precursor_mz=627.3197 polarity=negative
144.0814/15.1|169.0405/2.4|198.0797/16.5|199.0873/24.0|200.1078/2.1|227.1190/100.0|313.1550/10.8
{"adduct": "[2M-H]-", "formula": "C18H22N2O3", "smiles": "CCn1cc(C(=O)N(CC(C)C(=O)O)C2CC2)c2ccccc21", "instrument": "Bruker timsTOF Pro 2", "collision_energy": "60 eV", "ccs": "237.5"}
